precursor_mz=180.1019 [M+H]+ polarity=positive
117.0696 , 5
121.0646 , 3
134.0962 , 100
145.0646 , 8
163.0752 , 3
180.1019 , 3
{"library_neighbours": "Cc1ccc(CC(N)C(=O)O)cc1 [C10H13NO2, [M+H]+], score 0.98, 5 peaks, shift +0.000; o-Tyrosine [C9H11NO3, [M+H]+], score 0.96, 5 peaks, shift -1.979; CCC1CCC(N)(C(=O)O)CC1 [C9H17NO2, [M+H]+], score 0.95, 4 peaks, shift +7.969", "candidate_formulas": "C10H13NO2 (0.0 ppm), C5H14ClN5 (+4.7 ppm)", "formula": "C10H13NO2", "class": "Carboxylic acids and derivatives", "groups": "carboxylic acid; primary amine; benzene ring", "smiles": "Cc1cccc(CC(N)C(=O)O)c1", "name": "3-Methyl-L-phenylalanine", "instrument": "Orbitrap ID-X", "collision_energy": "20% (normalized)"}
